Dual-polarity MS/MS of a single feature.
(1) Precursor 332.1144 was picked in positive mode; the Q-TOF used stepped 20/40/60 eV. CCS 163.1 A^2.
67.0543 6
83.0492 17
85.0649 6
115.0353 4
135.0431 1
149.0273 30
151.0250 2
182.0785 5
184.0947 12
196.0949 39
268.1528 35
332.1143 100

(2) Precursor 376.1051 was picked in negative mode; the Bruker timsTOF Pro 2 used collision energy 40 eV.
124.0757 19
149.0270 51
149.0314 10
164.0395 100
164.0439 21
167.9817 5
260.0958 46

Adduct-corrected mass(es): 331.1071 from 332.1144 as [M+H]+, 331.1069 from 376.1051 as [M+HCOO]-.
Identify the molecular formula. C12H20F3NO4S
Fragment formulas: from the [M+HCOO]- precursor, 260.0958 C11H18NO4S-, 164.0395 C5H10NO3S-, 149.0270 C5H9O3S-
Resolved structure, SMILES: O=S(=O)(CC1CCOC1)N1CCC(C(O)C(F)(F)F)CC1
